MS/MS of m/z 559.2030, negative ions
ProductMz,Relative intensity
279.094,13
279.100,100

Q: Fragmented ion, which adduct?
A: [2M-H]-
Q: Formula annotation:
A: C13H16N2O5
Q: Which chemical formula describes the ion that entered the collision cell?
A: C26H31N4O10-
Q: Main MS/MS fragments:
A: 279.100 C13H15N2O5-
Q: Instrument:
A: Bruker timsTOF Pro 2
Q: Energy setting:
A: 20 eV
Q: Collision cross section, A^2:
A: 220.1
